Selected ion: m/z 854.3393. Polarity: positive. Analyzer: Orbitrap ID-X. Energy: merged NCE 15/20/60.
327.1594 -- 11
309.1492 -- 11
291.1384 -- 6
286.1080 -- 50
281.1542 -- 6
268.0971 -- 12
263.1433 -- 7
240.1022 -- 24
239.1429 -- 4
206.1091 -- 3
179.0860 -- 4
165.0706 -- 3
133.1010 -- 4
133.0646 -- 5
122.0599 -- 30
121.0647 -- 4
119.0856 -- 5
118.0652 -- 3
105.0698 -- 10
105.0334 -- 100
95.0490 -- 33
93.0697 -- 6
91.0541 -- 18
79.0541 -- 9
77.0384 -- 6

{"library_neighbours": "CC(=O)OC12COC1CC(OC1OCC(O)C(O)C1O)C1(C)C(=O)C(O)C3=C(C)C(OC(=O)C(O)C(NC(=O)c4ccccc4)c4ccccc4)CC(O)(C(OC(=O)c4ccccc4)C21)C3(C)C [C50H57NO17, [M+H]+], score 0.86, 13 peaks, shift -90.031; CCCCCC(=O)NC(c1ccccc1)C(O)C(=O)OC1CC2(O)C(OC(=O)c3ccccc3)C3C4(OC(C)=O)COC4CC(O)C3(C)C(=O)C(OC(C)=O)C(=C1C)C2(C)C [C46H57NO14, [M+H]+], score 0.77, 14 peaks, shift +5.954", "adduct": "[M+H]+", "neutral_mass": "853.3310", "formula": "C47H51NO14", "fragments": "286.1080 C16H16NO4+, 105.0334 C7H5O+, 95.0490 C6H7O+"}
